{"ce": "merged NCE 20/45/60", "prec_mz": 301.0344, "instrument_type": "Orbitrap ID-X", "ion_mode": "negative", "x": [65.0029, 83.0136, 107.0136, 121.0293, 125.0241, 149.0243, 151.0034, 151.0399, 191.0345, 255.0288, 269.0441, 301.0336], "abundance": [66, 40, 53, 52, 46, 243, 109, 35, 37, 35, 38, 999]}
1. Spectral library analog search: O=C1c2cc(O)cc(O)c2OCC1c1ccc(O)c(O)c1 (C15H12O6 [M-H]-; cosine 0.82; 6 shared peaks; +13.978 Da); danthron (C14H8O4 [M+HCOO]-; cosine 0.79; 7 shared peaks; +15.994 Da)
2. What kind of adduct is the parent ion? [M-H]-
3. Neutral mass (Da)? 302.0427
4. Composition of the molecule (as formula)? C15H10O7
5. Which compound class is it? Aurone flavonoids
6. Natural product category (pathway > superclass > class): Shikimates and Phenylpropanoids / Flavonoids / Aurones
7. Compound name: Bracteatin
8. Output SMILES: c12cc(O)cc(O)c1C(=O)C(=Cc1cc(O)c(O)c(O)c1)O2
9. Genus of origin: Ophiorrhiza
